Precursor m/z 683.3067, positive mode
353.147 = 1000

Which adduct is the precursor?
[2M+Na]+
Which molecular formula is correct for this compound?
C18H22N2O4
MS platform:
Bruker timsTOF Pro 2
Which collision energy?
stepped 20/40/60 eV
CCS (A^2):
245.1
